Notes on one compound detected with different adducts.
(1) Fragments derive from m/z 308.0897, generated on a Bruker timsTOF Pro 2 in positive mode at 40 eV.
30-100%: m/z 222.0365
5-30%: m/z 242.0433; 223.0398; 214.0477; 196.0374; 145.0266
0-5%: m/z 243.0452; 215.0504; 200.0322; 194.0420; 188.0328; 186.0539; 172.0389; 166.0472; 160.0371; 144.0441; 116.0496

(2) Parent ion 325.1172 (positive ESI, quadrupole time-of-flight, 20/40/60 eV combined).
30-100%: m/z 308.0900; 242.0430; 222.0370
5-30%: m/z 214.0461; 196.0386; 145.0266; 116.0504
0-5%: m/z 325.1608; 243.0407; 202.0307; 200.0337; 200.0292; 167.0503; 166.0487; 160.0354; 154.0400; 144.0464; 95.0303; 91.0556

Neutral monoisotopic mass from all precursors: 307.0824 from 308.0897 as [M+H]+, 307.0834 from 325.1172 as [M+NH4]+.
formula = C16H12F3NO2
fragments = from the [M+NH4]+ precursor, 308.0900 C16H13F3NO2+; 242.0430 C11H7F3NO2+; 222.0370 C11H6F2NO2+; 214.0461 C13H6F2N+; 145.0266 C7H4F3+
smiles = O=C1C2C3C=CC(C3)C2C(=O)N1c1cccc(C(F)(F)F)c1
